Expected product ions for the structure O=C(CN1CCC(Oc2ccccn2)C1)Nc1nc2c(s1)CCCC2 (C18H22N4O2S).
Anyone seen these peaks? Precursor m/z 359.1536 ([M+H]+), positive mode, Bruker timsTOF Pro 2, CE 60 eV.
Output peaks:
<181.0437, 53>
<167.0650, 73>
<155.0647, 77>
<153.0125, 6>
<148.0773, 4>
<140.0539, 24>
<139.0335, 7>
<138.9969, 4>
<127.0334, 7>
<113.0426, 4>
<110.0611, 52>
<100.0767, 4>
<96.0456, 3>
<82.0662, 100>
<80.0504, 5>
<79.0551, 7>
CCS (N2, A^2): 187.0
